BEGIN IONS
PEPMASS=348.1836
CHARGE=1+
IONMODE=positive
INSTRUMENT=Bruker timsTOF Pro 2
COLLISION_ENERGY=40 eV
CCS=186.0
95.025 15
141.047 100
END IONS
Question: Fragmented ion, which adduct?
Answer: [M+H]+
Question: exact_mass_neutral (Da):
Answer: 347.1758
Question: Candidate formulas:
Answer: C17H22FN5O2 (+1.6 ppm), C20H21N5O (+4.9 ppm), C17H31ClNO2P (-5.1 ppm), C12H25N7O3S (+6.8 ppm); 40 CHNOPSFCl formulas within 10 ppm
Question: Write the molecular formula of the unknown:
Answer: C17H22FN5O2
Question: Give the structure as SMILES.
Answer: CC(C)c1nnc(C23CCC2CCN3C(=O)c2cnn(CCF)c2)o1
